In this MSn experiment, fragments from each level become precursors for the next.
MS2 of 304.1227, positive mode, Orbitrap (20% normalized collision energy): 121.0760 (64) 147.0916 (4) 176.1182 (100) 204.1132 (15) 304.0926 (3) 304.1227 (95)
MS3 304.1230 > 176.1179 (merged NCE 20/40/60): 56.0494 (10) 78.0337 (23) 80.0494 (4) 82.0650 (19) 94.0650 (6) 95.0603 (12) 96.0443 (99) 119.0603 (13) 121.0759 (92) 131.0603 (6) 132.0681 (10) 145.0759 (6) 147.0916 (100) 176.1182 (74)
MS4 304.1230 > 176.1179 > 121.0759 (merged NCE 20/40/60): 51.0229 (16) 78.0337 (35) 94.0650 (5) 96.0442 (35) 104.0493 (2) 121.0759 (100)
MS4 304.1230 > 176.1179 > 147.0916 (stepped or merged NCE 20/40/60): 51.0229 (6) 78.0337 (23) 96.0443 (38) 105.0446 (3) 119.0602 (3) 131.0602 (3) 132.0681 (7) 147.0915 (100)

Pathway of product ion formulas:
C14H18N5OS+ -(C4H4N2OS)-> C10H14N3+ -(C3H5N)-> C7H9N2+
C14H18N5OS+ -(C4H4N2OS)-> C10H14N3+ -(CH3N)-> C9H11N2+
- So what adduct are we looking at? [M+H]+
- Suggest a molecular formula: C14H17N5OS
- Structure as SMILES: c1ccnc(N2CCN(CC(=O)Nc3nccs3)CC2)c1
